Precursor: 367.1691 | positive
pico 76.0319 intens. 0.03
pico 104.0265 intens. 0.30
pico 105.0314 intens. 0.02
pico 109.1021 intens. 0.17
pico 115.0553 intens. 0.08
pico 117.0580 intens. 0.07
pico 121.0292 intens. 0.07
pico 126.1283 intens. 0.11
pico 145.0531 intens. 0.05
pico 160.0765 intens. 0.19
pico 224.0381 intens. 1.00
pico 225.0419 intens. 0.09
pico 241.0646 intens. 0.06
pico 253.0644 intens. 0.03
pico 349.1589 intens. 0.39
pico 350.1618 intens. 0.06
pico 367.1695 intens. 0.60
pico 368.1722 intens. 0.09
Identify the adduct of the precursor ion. [M+H]+. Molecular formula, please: C18H26N2O4S. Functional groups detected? amide; alcohol; sulfonamide; benzene ring; pyrrolidine. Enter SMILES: O=C(c1ccc(S(=O)(=O)NC2CC2)cc1)N1CCCC1(CO)CCC. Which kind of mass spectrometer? Bruker timsTOF Pro 2. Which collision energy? 20/40/60 eV combined. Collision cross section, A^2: 194.2.
